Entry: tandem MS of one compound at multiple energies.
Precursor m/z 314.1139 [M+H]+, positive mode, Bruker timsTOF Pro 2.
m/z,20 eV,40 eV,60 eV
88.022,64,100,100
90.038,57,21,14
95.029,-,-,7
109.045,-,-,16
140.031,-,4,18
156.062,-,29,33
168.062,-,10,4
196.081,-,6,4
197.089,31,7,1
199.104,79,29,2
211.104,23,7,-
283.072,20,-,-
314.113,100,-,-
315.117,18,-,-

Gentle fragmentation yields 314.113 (C14H18F2N3OS+) as the main ion, while stronger fragmentation makes 88.022 (C3H6NS+) the main ion.
Q: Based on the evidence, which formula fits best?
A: C14H17F2N3OS
Q: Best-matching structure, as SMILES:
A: Fc1ccc(F)cc1N1CCN(C(=O)C2CSCN2)CC1
